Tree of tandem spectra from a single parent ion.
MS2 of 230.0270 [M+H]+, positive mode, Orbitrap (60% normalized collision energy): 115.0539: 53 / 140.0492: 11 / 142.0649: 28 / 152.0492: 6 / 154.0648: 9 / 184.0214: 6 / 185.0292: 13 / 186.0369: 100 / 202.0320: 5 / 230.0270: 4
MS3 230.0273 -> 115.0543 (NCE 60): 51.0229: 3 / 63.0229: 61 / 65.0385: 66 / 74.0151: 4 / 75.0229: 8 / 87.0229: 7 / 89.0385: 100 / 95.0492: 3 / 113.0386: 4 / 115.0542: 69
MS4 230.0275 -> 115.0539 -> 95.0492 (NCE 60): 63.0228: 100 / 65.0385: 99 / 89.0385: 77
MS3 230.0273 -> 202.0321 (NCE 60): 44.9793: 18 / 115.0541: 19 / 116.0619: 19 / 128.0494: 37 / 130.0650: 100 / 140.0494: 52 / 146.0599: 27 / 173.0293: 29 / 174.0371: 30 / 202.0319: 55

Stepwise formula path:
C12H8NO2S+ -(CO)-> C11H8NOS+
Formula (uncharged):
C12H7NO2S
Best-matching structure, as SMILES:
O=C(O)c1cc2cc3ccccc3nc2s1
Identify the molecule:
Thieno[2,3-b]quinoline-2-carboxylic acid
